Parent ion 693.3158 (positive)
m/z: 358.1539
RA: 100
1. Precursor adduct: [2M+Na]+
2. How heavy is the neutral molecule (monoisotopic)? 335.1645
3. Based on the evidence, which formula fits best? C17H22FN3O3
4. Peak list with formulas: 358.1539 C17H22FN3NaO3+
5. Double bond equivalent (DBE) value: 8
6. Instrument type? Bruker timsTOF Pro 2
7. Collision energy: 40 eV
8. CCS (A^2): 256.8
